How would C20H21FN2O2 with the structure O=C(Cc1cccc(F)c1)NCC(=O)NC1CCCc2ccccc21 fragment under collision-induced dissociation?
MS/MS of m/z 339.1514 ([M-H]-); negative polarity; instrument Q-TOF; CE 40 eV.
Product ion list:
73.0414:100 [C2H5N2O-]
89.0400:2 [C7H5-]
99.0205:7 [C3H3N2O2-]
109.0462:84 [C7H6F-]
135.0252:13 [C8H4FO-]
203.1199:65
229.0986:16 [C13H13N2O2-]
